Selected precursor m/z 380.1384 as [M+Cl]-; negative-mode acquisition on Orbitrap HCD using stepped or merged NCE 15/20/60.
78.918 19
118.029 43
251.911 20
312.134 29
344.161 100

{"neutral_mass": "345.1689", "candidate_formulas": "C18H23N3O4 (+0.4 ppm), C18H29ClFNS (-1.0 ppm), C13H26F3N3O2S (-2.3 ppm), C14H27F3NO3P (+2.7 ppm), C12H24N7O3P (+3.4 ppm); 25 CHNOPSFCl formulas within 5 ppm", "formula": "C18H23N3O4", "fragments": "344.161 C18H22N3O4-, 312.134 C17H18N3O3-, 118.029 C7H4NO-", "smiles": "C(=O)(NC(C(=O)OC)c1cccc(O)c1)c1ccnn1C(CC)CC"}
